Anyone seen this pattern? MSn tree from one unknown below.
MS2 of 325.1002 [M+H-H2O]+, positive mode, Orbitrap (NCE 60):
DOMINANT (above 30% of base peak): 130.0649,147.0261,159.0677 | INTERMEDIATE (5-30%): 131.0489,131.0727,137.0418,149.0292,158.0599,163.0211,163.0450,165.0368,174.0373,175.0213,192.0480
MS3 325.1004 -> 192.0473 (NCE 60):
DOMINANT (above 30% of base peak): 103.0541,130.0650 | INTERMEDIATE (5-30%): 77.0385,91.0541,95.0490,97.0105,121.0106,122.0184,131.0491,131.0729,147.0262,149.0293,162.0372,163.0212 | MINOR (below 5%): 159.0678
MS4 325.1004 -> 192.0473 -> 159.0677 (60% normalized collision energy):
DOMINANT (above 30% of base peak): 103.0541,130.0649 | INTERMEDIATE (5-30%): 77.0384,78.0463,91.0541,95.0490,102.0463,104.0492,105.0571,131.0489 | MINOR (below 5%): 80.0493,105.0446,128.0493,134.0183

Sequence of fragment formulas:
C18H17N2O2S+ -(C8H7NO)-> C10H10NOS+ -(HS)-> C10H9NO+
{"formula": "C18H18N2O3S", "smiles": "Cc1ccccc1NC(=O)NCC(O)c1ccc(-c2ccco2)s1"}
